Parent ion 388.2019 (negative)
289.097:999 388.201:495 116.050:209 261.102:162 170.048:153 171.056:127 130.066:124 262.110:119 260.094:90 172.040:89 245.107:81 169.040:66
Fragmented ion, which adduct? [M-H]-. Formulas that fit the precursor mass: C24H27N3O2 (-3.0 ppm), C17H32F4NO2P (-3.9 ppm), C11H26F3N9O3 (-4.9 ppm), C14H30F3N5O2S (+5.0 ppm); 32 CHNOPSFCl formulas within 5 ppm. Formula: C24H27N3O2. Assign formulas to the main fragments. 289.097 C18H13N2O2-, 261.102 C17H13N2O-, 116.050 C8H6N-. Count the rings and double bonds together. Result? 13. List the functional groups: amide; benzene ring; indole; piperidine. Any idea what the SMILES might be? Cc1cccc(C(=O)Nc2c(C(=O)N3CCC(C)CC3)[nH]c3ccc(C)cc23)c1. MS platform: Orbitrap ID-X, MSn scans merged into one pseudo-MS2. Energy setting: NCE 20/40/45/60 merged.
